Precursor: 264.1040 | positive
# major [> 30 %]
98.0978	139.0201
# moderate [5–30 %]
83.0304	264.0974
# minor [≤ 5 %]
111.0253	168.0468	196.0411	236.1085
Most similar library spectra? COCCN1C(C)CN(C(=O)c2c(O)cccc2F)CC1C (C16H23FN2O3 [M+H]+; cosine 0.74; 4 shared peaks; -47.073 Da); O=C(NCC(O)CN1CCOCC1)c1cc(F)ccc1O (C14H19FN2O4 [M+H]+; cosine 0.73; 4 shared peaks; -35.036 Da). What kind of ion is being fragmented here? [M+H-NH3]+. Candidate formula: C14H17FN2O3. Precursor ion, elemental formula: C14H15FNO3+. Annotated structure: NC(=O)CN(C(=O)c1c(O)cccc1F)C1CCCC1. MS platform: Bruker timsTOF Pro 2. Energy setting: stepped 20/40/60 eV.
